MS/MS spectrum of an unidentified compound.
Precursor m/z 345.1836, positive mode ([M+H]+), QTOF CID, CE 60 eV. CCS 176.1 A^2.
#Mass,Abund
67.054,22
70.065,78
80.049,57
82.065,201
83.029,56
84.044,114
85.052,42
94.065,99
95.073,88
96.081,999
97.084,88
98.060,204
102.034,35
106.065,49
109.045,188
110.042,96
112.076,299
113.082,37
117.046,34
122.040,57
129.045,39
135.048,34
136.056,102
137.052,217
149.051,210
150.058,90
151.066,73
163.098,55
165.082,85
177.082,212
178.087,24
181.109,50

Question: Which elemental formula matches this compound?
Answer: C17H21FN6O
Question: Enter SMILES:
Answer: CCn1c(CN2CCC(O)(Cn3ccnn3)C2)nc2c(F)cccc21
Question: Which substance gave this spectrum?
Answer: 1-[(1-ethyl-4-fluoro-1H-1,3-benzodiazol-2-yl)methyl]-3-[(1H-1,2,3-triazol-1-yl)methyl]pyrrolidin-3-ol
